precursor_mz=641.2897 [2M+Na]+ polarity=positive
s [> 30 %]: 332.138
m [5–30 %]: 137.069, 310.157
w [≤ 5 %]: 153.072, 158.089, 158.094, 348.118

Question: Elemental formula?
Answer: C15H20FN3O3
Question: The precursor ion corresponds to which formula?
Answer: C30H40F2N6NaO6+
Question: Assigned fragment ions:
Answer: 332.138 C15H20FN3NaO3+, 137.069 C5H10N2NaO+
Question: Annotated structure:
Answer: COc1ccc(C(C)NC(=O)N2CCC(C(N)=O)C2)cc1F
Question: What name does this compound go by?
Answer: N1-[1-(3-fluoro-4-methoxyphenyl)ethyl]pyrrolidine-1,3-dicarboxamide
Question: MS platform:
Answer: Bruker timsTOF Pro 2
Question: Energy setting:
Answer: 20/40/60 eV combined
Question: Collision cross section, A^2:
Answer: 227.5
